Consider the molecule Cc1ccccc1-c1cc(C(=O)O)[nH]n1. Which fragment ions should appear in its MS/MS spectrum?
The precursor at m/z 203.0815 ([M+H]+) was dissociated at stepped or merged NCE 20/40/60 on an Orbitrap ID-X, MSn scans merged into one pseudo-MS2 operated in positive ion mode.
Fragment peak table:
major: [103.0542, 203.0816 [C11H11N2O2+]]
moderate: [51.0229, 95.0491, 117.0573, 128.0620, 130.0651, 185.0711 [C11H9N2O+]]
minor: [77.0385 [C6H5+], 89.0385 [C7H5+], 91.0542 [C7H7+], 102.0464, 128.0498 [C9H6N+], 129.0699, 145.0650, 155.0605 [C10H7N2+]]
